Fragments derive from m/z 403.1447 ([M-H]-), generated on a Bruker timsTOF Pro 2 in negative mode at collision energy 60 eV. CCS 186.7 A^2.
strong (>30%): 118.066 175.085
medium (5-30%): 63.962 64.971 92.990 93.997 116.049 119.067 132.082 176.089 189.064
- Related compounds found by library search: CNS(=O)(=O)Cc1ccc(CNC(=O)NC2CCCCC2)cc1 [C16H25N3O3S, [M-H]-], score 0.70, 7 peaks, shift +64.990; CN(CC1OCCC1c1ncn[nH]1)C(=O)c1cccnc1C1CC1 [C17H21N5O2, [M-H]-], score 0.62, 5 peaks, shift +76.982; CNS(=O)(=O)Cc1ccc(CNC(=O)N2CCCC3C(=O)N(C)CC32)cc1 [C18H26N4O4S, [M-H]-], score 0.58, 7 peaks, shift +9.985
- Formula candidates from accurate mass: C19H24N4O4S (+0.4 ppm), C18H27F2N2O2PS (+5.2 ppm), C12H24F3N6O4P (-7.2 ppm), C18H23F3N2O5 (-9.7 ppm); 148 CHNOPSFCl formulas within 10 ppm
- Provide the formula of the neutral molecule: C19H24N4O4S
- What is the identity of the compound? 2-[(benzylcarbamoyl)amino]-N-({4-[(methylsulfamoyl)methyl]phenyl}methyl)acetamide
- Compound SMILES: CNS(=O)(=O)Cc1ccc(CNC(=O)CNC(=O)NCc2ccccc2)cc1
